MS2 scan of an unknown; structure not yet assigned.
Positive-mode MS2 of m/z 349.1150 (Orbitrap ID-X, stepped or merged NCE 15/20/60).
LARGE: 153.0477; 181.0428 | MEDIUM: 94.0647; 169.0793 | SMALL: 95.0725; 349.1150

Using [M+H]+, the arithmetic 349.1150 - 1.0073 gives 348.1077 Da for M.
49 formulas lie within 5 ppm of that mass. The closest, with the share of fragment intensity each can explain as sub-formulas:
C16H20N4OS2 -0.4 ppm, 100%
C15H22ClFN2O2S +0.8 ppm, 100%
C13H18F2N4O3S +2.7 ppm, 100%
C13H21FN4O2S2 -3.7 ppm, 100%
C18H21ClN2OS +4.1 ppm, 100%
Candidate C16H20N4OS2 preferred (-0.4 ppm, RDBE 9); candidates such as C13H18F2N4O3S achieve the same coverage only with more heteroatom kinds.
Reading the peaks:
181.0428 C8H9N2OS+, loss of C8H12N2S
169.0793 C8H13N2S+, loss of C8H8N2OS
153.0477 C7H9N2S+, loss of C9H12N2OS
Rough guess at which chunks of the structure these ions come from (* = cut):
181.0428 *C(=O)CSc1nc(C)cc(C)n1
169.0793 *Nc1nc2c(s1)CC(C)CC2
153.0477 *CSc1nc(C)cc(C)n1
The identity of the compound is Cc1cc(C)nc(SCC(=O)Nc2nc3c(s2)CC(C)CC3)n1, formula C16H20N4OS2.
